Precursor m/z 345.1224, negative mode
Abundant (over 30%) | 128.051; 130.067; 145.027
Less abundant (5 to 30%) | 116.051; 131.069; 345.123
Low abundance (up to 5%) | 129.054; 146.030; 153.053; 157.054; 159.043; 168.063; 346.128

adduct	[M-H]-
neutral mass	346.1293
formula	C19H17F3N2O
precursor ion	C19H16F3N2O-
smiles	CC(NC(=O)Cc1c[nH]c2ccccc12)c1ccc(C(F)(F)F)cc1
instrument	Bruker timsTOF Pro 2
collision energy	40 eV
ccs	178.6
